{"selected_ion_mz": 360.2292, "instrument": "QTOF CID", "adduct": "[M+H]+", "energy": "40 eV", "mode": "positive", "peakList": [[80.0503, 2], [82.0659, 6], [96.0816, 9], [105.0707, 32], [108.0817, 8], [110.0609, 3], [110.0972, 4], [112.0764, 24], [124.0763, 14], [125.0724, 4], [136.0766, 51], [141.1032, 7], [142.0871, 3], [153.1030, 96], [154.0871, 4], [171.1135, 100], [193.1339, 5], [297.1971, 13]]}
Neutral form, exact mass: 359.2209. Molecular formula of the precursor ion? C20H30N3O3+. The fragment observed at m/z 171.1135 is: C8H15N2O2+. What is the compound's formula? C20H29N3O3. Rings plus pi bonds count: 8. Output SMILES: Cc1ccc(CN(C(=O)CN2CCCC(O)(CC(N)=O)C2)C2CC2)cc1.
